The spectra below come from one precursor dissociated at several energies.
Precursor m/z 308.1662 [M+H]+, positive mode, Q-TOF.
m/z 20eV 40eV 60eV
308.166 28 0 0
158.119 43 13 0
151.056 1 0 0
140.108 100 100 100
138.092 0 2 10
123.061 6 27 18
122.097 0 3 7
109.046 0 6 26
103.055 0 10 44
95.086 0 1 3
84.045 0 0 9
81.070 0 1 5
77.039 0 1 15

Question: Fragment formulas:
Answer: 158.119 C8H16NO2+; 140.108 C8H14NO+; 123.061 C8H8F+; 109.046 C7H6F+; 103.055 C8H7+
Question: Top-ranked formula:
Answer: C17H22FNO3
Question: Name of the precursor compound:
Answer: 3-{1-[3-(2-fluorophenyl)propanoyl]piperidin-2-yl}propanoic acid
Question: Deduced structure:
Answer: O=C(O)CCC1CCCCN1C(=O)CCc1ccccc1F
